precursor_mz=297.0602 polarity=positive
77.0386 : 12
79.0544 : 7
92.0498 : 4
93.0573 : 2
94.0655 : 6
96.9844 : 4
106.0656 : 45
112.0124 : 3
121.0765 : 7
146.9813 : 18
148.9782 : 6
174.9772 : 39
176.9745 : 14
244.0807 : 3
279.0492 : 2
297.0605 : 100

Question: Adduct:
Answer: [M+H]+
Question: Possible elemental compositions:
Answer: C14H11ClF2N2O (+0.4 ppm), C6H15ClF2N4O3S (+2.6 ppm), C11H12ClF3N2O2 (-3.4 ppm); 59 CHNOPSFCl formulas within 10 ppm
Question: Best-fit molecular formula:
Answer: C14H11ClF2N2O
Question: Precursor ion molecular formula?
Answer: C14H12ClF2N2O+
Question: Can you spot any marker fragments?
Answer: 77.0386 = phenyl
Question: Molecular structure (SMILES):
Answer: Cc1ccc(CNC(=O)c2cc(F)c(F)cc2Cl)cn1
Question: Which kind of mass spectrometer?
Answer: Bruker timsTOF Pro 2
Question: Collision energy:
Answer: 20/40/60 eV combined
Question: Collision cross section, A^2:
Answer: 166.6
